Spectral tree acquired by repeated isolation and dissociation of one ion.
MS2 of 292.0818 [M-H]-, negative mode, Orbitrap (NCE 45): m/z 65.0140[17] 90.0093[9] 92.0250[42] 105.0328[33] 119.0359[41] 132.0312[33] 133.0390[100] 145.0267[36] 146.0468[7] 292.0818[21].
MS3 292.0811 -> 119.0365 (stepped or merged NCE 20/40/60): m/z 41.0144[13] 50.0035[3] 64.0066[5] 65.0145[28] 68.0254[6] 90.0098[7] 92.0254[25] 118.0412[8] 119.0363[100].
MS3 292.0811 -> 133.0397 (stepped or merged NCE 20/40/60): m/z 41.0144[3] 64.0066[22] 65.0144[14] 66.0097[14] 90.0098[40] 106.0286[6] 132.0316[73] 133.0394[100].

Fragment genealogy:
C13H9F3N5- -(C8H6F3N)-> C5H3N4-
C13H9F3N5- -(C8H6F3)-> C5H3N5-
1. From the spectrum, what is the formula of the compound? C13H10F3N5
2. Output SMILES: FC(F)(F)c1cccc(CNc2ncnc3[nH]ncc23)c1
